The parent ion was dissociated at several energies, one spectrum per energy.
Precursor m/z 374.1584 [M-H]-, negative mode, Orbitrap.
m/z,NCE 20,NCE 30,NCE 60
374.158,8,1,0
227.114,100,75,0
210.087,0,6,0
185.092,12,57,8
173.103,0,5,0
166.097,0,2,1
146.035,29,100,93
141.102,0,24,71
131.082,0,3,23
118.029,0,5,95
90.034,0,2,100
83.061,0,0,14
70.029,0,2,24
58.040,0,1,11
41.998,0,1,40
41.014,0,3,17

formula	C16H21N7O4
smiles	NC(N)=NCCCC(NC(=O)CCn1nnc2ccccc2c1=O)C(=O)O
